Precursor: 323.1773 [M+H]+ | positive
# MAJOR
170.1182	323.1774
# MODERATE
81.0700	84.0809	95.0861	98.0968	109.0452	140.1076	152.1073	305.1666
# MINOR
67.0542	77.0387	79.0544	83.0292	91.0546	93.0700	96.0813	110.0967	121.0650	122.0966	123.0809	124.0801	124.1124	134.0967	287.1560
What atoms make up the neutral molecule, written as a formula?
C17H23FN2O3
MS2 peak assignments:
305.1666 C17H22FN2O2+, 170.1182 C9H16NO2+, 152.1073 C9H14NO+, 140.1076 C8H14NO+, 109.0452 C7H6F+
What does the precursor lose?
H2O (water) to 305.1666
Rings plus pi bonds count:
7
Present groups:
carboxylic acid; amide; tertiary amine; benzene ring; piperidine; aryl fluoride
Annotated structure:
O=C(O)CCC1CCCCN1CC(=O)NCc1ccc(F)cc1
Instrument:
Bruker timsTOF Pro 2
Energy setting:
20/40/60 eV combined
CCS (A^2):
177.7
